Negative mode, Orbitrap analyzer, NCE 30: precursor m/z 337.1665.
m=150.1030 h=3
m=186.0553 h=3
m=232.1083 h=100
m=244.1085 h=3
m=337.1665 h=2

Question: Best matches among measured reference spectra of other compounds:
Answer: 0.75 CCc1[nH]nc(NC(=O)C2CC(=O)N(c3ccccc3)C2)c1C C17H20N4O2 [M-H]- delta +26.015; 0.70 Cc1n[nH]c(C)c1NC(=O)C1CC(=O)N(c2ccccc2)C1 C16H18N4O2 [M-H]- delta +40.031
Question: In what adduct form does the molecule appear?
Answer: [M-H]-
Question: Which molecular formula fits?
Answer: C19H22N4O2
Question: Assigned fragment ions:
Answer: 232.1083 C12H14N3O2-; 150.1030 C8H12N3-
Question: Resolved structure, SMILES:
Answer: c1(N2CC(C(=O)Nc3cc(C4CCCC4)[nH]n3)CC2=O)ccccc1
Question: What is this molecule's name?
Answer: N-(5-cyclopentyl-1H-pyrazol-3-yl)-5-oxo-1-phenylpyrrolidine-3-carboxamide
